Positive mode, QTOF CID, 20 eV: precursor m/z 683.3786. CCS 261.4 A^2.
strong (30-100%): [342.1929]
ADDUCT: [2M+H]+
FORMULA: C18H23N5O2
FRAGMENTS: 342.1929 C18H24N5O2+
